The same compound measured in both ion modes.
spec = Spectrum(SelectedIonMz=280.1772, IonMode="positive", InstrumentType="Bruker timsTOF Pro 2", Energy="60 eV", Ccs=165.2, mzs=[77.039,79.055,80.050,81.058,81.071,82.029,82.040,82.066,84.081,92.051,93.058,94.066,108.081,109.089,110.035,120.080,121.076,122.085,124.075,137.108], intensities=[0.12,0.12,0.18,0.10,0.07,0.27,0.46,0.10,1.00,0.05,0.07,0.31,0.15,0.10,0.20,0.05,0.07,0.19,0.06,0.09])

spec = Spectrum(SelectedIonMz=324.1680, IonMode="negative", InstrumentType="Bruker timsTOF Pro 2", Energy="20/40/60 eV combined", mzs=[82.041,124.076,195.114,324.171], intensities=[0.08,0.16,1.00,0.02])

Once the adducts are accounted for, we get 279.1699 from 280.1772 as [M+H]+; 279.1698 from 324.1680 as [M+HCOO]-.
{"formula": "C13H21N5O2", "fragments": "from the [M+HCOO]- precursor, 195.114 C10H15N2O2-; 124.076 C7H10NO-; 82.041 C3H4N3-", "smiles": "CCNC(=O)CC1CCCCN1C(=O)c1cnnn1C"}
